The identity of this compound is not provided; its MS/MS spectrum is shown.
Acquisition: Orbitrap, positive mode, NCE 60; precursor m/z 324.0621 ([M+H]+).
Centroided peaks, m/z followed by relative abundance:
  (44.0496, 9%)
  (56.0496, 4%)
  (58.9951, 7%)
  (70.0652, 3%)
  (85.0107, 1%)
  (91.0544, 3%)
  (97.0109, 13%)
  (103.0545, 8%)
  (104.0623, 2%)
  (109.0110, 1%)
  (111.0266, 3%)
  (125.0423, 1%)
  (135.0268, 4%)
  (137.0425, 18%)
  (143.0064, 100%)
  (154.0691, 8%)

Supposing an [M+H]+ ion, M works out to 324.0621 - 1.0073 = 323.0548 Da.
37 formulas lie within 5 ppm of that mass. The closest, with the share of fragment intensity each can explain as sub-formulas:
C16H15ClFNOS +0.4 ppm, 100%
C11H12F3N3O3S -1.0 ppm, 100%
C12H16F2NO3PS -2.6 ppm, 100%
C13H16ClF2NO2S -3.1 ppm, 100%
The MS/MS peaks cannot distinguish C16H15ClFNOS from C11H12F3N3O3S. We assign C16H15ClFNOS (+0.4 ppm error, RDBE 9).
Formulas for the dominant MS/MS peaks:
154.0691 C8H12NS+, loss of C8H4ClFO
143.0064 C7H5ClF+, loss of C9H11NOS
137.0425 C8H9S+, loss of C8H7ClFNO
135.0268 C8H7S+, loss of C8H9ClFNO
97.0109 C5H5S+, loss of C11H11ClFNO
56.0496 C3H6N+, loss of C13H10ClFOS
44.0496 C2H6N+, loss of C14H10ClFOS
Putative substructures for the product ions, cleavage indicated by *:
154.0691 *N1CCC(c2ccsc2)C1
143.0064 *Cc1c(F)cccc1Cl
137.0425 *CCC(C*)c1ccsc1
135.0268 *CCC(C*)c1ccsc1
The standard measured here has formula C16H15ClFNOS and structure O=C(Cc1c(F)cccc1Cl)N1CCC(c2ccsc2)C1.
